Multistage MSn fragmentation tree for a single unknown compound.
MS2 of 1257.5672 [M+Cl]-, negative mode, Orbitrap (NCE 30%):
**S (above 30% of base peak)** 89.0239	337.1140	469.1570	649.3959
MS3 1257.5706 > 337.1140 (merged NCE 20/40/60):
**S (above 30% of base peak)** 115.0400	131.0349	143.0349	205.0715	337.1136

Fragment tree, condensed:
C58H94ClO27- -(C45H73ClO17)-> C13H21O10-
Molecular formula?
C58H94O27
Structure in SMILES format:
CC1OC(OC2C(OC(=O)C34CCC(C)(C)CC3C3=CCC5C6(C)CC(O)C(OC7OC(CO)C(O)C(O)C7O)C(C)(CO)C6CCC5(C)C3(C)CC4)OC(CO)C(O)C2O)C(O)C(OC2OCC(O)(CO)C2O)C1OC1OCC(O)C(O)C1O
Putative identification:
Polygalasaponin V
Known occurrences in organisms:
Polygala japonica
